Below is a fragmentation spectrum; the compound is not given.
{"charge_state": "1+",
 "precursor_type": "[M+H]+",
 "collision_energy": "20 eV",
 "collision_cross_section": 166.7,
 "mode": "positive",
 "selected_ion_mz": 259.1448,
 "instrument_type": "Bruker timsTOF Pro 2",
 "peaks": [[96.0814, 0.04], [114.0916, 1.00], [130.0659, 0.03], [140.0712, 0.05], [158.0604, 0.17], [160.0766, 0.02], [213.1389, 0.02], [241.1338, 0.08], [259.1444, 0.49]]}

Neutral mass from [M+H]+: 259.1448 - 1.0073 = 258.1375 Da.
Exam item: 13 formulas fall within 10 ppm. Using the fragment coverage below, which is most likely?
C6H20FN6O2P +2.3 ppm, 97%
C15H18N2O2 +2.7 ppm, 100%
C8H15FN8O +8.7 ppm, 95%
Fragment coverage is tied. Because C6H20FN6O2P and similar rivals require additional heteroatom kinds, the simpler C15H18N2O2 is chosen (+2.7 ppm; RDBE 8).
Key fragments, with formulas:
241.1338 C15H17N2O+, loss of water (H2O)
158.0604 C10H8NO+, loss of C5H11NO
114.0916 C6H12NO+, loss of C9H7NO
96.0814 C6H10N+, loss of C9H9NO2
Pieces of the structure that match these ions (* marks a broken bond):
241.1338 *C1CCN(Cc2cc(-c3ccccc3)no2)CC1
158.0604 *Cc1cc(-c2ccccc2)no1
114.0916 *CN1CCC(O)CC1
96.0814 *CN1CCC(*)CC1
Identification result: 1-[(3-phenyl-1,2-oxazol-5-yl)methyl]piperidin-4-ol (C15H18N2O2) with SMILES OC1CCN(Cc2cc(-c3ccccc3)no2)CC1.
Remember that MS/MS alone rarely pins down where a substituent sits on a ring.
